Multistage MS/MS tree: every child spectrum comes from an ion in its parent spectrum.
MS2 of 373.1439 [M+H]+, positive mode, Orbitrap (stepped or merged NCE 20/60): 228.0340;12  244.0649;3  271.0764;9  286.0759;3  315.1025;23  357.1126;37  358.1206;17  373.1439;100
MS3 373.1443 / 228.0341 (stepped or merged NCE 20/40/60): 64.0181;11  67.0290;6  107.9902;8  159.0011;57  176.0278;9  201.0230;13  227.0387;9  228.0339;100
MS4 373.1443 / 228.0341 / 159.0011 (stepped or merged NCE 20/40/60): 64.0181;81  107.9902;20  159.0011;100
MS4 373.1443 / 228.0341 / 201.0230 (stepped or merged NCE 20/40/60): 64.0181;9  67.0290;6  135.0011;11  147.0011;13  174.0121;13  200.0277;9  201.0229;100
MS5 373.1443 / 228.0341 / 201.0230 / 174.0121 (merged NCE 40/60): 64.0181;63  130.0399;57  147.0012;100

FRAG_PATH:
C17H21N6O2S+, minus C7H15NO2 gives C10H6N5S+, minus CHN gives C9H5N4S+, minus CHN gives C8H4N3S+
formula: C17H20N6O2S
smiles: CC(C)(O)c1cc2nc(-c3cnc(N)nc3)nc(N3CCOCC3)c2s1
